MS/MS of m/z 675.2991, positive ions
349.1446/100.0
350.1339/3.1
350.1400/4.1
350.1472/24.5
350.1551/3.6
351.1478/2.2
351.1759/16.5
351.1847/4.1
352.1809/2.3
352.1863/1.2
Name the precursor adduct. [2M+Na]+
From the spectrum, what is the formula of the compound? C18H19FN4O
Which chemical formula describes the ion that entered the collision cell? C36H38F2N8NaO2+
MS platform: Bruker timsTOF Pro 2
Which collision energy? stepped 20/40/60 eV
CCS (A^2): 260.4
